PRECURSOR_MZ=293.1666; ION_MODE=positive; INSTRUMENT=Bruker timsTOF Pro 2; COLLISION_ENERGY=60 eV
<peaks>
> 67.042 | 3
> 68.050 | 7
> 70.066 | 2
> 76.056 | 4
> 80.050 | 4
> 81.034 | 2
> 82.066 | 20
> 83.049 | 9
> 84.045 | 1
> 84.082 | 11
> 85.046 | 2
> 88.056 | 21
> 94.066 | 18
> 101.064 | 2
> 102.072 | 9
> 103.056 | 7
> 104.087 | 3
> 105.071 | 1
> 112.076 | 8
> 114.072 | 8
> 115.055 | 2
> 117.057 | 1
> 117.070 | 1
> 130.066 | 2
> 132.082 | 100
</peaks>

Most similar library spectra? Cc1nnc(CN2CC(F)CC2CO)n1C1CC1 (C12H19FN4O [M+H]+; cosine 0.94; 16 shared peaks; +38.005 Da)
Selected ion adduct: [M+H]+
Exact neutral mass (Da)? 292.1587
State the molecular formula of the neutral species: C16H21FN2O2
Which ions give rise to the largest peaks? 132.082 C6H11FNO+, 114.072 C6H9FN+, 112.076 C6H10NO+, 102.072 C5H9FN+, 88.056 C4H7FN+, 84.082 C5H10N+, 83.049 C5H7O+, 82.066 C5H8N+
Suggested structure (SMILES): O=C(CN1CC(F)CC1CO)N1CCc2ccccc2C1
